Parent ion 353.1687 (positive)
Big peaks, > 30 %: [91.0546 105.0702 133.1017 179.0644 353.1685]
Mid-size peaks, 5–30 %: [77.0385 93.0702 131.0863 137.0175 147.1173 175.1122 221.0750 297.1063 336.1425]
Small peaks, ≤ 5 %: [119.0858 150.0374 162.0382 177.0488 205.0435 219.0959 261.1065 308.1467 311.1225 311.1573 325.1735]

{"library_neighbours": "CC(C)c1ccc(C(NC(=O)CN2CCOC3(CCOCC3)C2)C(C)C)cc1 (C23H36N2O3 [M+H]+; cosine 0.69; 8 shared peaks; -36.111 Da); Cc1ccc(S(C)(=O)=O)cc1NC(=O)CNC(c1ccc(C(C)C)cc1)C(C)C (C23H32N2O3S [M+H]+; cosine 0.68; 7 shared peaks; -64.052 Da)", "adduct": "[M+H-H2O]+", "formula": "C21H26N2O2S", "fragments": "297.1063 C17H17N2OS+, 179.0644 C9H11N2S+, 175.1122 C12H15O+, 147.1173 C11H15+, 133.1017 C10H13+, 105.0702 C8H9+, 93.0702 C7H9+, 91.0546 C7H7+", "groups": "amide, alcohol, nitrile, thiophene", "smiles": "N#Cc1c(NC(=O)CC23CC4CC(CC(O)(C4)C2)C3)sc2c1CCCC2", "instrument": "Bruker timsTOF Pro 2", "collision_energy": "20/40/60 eV combined", "ccs": "182.9"}
